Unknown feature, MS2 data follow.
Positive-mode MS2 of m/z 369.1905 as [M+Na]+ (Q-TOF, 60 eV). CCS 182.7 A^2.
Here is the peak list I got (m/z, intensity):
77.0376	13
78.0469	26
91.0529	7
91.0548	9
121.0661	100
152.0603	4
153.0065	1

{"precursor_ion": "C18H26N4NaO3+", "fragments": "121.0661 C8H9O+; 91.0548 C7H7+; 78.0469 C6H6+; 77.0376 C6H5+", "formula": "C18H26N4O3", "rdbe": "8", "groups": "methoxy, urea, benzene ring", "smiles": "COc1ccc(CN(C)C(=O)NCCCc2nc(C(C)C)no2)cc1"}
